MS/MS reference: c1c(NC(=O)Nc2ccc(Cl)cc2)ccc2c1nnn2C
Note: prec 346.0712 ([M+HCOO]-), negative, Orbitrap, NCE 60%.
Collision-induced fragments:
ms2 <- data.frame(mzs = c(126.0108, 119.0607, 147.0667),
  intensities = c(100, 24, 5))
